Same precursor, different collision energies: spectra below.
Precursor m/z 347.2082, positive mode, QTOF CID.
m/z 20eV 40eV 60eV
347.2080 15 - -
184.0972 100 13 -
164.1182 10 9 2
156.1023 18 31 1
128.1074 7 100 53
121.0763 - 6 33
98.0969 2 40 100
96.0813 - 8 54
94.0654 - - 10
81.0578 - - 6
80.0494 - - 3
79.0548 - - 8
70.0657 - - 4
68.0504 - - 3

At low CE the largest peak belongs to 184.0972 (C9H14NO3+); by high CE, 98.0969 (C6H12N+) is largest.
1. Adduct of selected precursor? [M+H]+
2. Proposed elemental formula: C18H26N4O3
3. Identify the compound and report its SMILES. COC1CCCCN(CC(=O)N2CCN(c3ccccn3)CC2)C1=O
4. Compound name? 3-methoxy-1-{2-oxo-2-[4-(pyridin-2-yl)piperazin-1-yl]ethyl}azepan-2-one
